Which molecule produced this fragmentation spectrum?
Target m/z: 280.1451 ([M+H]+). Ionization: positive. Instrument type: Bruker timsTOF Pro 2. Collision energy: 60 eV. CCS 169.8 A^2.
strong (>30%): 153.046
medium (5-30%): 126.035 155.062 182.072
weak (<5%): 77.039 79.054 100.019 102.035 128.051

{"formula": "C17H17N3O", "smiles": "N#Cc1cc(N2CCC3(CCOC3)C2)nc2ccccc12", "name": "2-{2-oxa-7-azaspiro[4.4]nonan-7-yl}quinoline-4-carbonitrile"}
